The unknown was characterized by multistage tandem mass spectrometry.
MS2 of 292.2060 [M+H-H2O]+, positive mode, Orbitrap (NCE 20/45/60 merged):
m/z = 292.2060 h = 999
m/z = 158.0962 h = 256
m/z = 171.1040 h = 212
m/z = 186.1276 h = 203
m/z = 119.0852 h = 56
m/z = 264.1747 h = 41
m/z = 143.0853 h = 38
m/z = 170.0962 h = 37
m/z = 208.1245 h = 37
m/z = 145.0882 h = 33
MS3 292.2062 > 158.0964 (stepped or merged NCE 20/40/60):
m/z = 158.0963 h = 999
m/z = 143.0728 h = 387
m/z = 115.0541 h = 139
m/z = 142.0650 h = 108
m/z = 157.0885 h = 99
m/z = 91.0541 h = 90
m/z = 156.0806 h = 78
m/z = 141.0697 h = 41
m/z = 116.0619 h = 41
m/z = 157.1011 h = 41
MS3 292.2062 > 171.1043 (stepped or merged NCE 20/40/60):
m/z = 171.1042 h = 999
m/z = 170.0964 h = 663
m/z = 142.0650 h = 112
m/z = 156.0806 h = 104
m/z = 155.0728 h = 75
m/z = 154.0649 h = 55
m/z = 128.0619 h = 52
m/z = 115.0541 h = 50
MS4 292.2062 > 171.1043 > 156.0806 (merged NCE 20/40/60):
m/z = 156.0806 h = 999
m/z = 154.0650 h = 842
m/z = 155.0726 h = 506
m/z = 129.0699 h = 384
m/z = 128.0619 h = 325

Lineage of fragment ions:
C21H26N+ -(C10H14)-> C11H12N+
C21H26N+ -(C9H13)-> C12H13N+ -(CH3)-> C11H10N+
What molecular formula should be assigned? C21H27NO
Can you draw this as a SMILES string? Cc1cc(C)cc(C(O)(c2cc(C)cc(C)c2)C2CCCN2)c1
